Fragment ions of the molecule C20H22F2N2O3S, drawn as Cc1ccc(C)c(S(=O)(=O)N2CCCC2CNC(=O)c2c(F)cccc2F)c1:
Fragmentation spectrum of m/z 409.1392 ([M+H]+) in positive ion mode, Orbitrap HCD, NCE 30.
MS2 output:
# s [> 30 %]
252.1056 [C13H18NO2S+] / 198.0584 [C9H12NO2S+] / 169.0319 [C8H9O2S+] / 141.0147 [C7H3F2O+] / 84.0806 [C5H10N+]
# m [5–30 %]
409.1397 [C20H23F2N2O3S+] / 224.0884 [C12H12F2NO+] / 223.1045 [C12H13F2N2+] / 212.0884 [C11H12F2NO+] / 170.0413 [C8H6F2NO+] / 158.0412 [C7H6F2NO+] / 133.0760 / 123.0804 / 119.0854 / 105.0700 [C8H9+] / 70.0650 [C4H8N+]
